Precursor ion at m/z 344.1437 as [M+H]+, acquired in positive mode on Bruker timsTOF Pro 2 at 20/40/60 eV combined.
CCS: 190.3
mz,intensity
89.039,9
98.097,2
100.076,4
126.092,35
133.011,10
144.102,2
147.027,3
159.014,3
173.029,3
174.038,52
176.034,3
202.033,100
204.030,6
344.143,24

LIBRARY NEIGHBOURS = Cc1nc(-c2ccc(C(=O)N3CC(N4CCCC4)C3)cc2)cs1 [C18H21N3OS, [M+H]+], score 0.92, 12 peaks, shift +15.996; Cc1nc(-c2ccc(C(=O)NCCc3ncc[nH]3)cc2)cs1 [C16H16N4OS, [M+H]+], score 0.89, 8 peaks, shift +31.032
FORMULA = C18H21N3O2S
DIAGNOSTIC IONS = 100.076 = methylene-morpholinium
SMILES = Cc1nc(-c2ccc(C(=O)N3CC(N4CCOCC4)C3)cc2)cs1
